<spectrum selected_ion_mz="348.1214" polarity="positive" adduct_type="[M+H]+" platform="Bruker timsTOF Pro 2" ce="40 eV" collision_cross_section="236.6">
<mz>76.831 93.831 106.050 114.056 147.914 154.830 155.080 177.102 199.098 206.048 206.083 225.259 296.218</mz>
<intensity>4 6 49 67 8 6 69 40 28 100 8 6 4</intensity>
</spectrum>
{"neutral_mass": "347.1149", "precursor_ion": "C16H19ClN5O2+", "fragments": "206.048 C10H9ClN3+; 199.098 C11H11N4+; 155.080 C7H11N2O2+; 114.056 C5H8NO2+", "formula": "C16H18ClN5O2", "rdbe": "10", "groups": "amide; lactam; aniline nitrogen; nitrile; pyridine; aryl chloride", "smiles": "CNC(=O)C1CC(=O)N(C2CN(c3nc(C)c(C#N)cc3Cl)C2)C1"}
